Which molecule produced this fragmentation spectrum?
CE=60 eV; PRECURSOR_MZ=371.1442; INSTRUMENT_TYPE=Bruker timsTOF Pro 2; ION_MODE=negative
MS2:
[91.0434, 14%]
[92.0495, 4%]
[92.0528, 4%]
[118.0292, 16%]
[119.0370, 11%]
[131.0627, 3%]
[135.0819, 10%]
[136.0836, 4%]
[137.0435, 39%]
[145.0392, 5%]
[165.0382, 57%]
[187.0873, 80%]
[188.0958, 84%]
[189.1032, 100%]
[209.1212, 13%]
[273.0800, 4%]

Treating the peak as [M-H]- leaves a neutral of 371.1442 + 1.0073 = 372.1515 Da.
Accurate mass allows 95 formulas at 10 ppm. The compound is C20H24N2O3S (+1.9 ppm, 10 rings plus double bonds).
Taking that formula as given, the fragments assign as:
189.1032 C11H13N2O-, loss of C9H10O2S
188.0958 C11H12N2O-, loss of C9H11O2S
187.0873 C11H11N2O-, loss of C9H12O2S
165.0382 C9H9OS-, loss of C11H14N2O2
145.0392 C8H5N2O-, loss of C12H18O2S
137.0435 C8H9S-, loss of C12H14N2O3
119.0370 C7H5NO-, loss of C13H18NO2S
118.0292 C7H4NO-, loss of C13H19NO2S
91.0434 C6H5N-, loss of C14H18NO3S
Fragment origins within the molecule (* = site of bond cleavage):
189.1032 *Nc1ccc(C(=O)N2CCCC2)cc1
188.0958 *Nc1ccc(C(=O)N2CCCC2)cc1
187.0873 *Nc1ccc(C(=O)N2CCCC2)cc1
119.0370 *Nc1ccc(C(*)=O)cc1
Matched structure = 2,4,6-trimethyl-N-[4-(pyrrolidine-1-carbonyl)phenyl]benzene-1-sulfonamide, C20H24N2O3S, c1cc(C(=O)N2CCCC2)ccc1NS(=O)(=O)c1c(C)cc(C)cc1C
